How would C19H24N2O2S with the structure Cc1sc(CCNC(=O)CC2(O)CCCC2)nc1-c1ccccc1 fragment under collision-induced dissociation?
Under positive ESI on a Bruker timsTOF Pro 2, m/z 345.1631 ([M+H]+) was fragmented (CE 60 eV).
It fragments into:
ABUNDANT, > 30 %: 115.0547 134.0190 149.0423 202.0691 [C12H12NS+]. LESS ABUNDANT, 5–30 %: 81.0702 [C6H9+] 105.0702 116.0623 147.0268 148.0347 189.0606 [C11H11NS+] 190.0693 [C11H12NS+] 204.0670. LOW ABUNDANCE, ≤ 5 %: 79.0545 [C6H7+] 91.0544 [C7H7+] 103.0548 136.0157 186.0376 [C11H8NS+].
Ion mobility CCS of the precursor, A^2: 185.5
